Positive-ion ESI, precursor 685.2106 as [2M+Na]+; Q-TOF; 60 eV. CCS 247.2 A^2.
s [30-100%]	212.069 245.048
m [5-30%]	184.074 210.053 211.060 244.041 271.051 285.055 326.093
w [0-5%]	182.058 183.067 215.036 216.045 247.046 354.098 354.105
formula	C15H17N5O2S
smiles	C=CCn1nnnc1SC1CCN(c2ccccc2OC)C1=O
